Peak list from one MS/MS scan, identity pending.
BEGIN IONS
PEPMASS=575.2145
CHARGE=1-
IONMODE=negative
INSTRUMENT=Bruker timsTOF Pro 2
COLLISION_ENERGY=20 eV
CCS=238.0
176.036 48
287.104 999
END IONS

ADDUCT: [2M-H]-
NEUTRAL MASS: 288.1110
FRAGMENTS: 287.104 C15H15N2O4-; 176.036 C9H6NO3-
FORMULA: C15H16N2O4
RDBE: 9
GROUPS: carboxylic acid; amide; nitrile; benzene ring
NAME: 5-(4-cyanooxane-4-amido)-2-methylbenzoic acid
SMILES: Cc1ccc(NC(=O)C2(C#N)CCOCC2)cc1C(=O)O
